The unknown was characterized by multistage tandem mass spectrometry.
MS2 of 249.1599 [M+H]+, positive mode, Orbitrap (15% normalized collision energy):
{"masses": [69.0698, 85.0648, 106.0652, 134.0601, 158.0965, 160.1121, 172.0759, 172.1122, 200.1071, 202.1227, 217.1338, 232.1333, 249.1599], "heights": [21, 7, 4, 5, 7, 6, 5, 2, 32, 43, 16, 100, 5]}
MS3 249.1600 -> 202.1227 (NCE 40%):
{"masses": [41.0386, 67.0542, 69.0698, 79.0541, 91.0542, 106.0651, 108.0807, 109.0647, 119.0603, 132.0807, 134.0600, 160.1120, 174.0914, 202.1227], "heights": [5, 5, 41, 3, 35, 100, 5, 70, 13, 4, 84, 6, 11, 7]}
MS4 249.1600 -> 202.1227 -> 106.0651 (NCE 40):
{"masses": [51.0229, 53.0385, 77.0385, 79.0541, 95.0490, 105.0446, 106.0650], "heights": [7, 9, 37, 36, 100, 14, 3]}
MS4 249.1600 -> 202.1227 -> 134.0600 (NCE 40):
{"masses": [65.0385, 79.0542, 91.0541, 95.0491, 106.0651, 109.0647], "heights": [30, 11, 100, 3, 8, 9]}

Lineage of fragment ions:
C14H21N2O2+ -(CH5NO)-> C13H16NO+ -(C6H8O)-> C7H8N+
C14H21N2O2+ -(CH5NO)-> C13H16NO+ -(C5H8)-> C8H8NO+
Formula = C14H20N2O2
Smiles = COC1(CC(=O)Nc2cccc(CN)c2)CCC1
